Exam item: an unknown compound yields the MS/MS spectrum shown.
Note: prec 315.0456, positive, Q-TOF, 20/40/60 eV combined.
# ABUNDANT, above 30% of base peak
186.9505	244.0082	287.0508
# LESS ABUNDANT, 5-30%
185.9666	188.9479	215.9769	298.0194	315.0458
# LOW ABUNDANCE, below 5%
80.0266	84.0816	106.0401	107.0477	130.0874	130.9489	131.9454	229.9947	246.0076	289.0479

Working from [M+H]+: M = 315.0456 - 1.0073 = 314.0383 Da.
Allowing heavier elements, C11H15BrN4O2 fits at +1.5 ppm (RDBE 6).
Interpretation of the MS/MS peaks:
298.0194 C11H13BrN3O2+, loss of ammonia (H3N)
287.0508 C10H16BrN4O+, loss of carbon monoxide (CO)
244.0082 C8H11BrN3O+, loss of C3H5NO
215.9769 C6H7BrN3O+, loss of C5H9NO
186.9505 C5H4BrN2O+, loss of C6H12N2O
185.9666 C5H5BrN3+, loss of C6H11NO2
106.0401 C5H4N3+, loss of C6H12BrNO2
Structural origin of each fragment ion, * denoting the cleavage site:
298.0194 *CCCN(C(=O)c1[nH]nc(C)c1Br)C(C)C(*)=O
287.0508 *NCCCN(C(=O)c1[nH]nc(C)c1Br)C(*)C
215.9769 *CN(*)C(=O)c1[nH]nc(C)c1Br
186.9505 *C(=O)c1[nH]nc(C)c1Br
We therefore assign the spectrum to O=C(c1[nH]nc(C)c1Br)N1CCCNC(=O)C1C, a compound of formula C11H15BrN4O2.
